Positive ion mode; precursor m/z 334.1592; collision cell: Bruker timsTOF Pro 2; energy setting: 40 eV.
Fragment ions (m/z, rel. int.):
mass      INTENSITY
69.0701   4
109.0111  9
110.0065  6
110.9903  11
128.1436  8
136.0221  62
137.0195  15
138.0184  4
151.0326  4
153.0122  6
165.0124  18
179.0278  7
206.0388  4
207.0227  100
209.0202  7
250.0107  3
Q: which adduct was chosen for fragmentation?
[M+H]+
Provide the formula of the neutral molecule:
C17H23N3O2S
Substructure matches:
amide, piperidine, thiophene
What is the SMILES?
CC(C)C1CCCCN1C(=O)CCc1nnc(-c2ccsc2)o1
